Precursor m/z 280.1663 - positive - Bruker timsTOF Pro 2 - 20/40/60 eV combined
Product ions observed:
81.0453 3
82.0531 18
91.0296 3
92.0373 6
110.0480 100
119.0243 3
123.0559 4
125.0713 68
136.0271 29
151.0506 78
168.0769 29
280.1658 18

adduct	[M+H]+
formula	C14H21N3O3
smiles	CCC1(NC(=O)Nc2cccnc2OC)CCOCC1
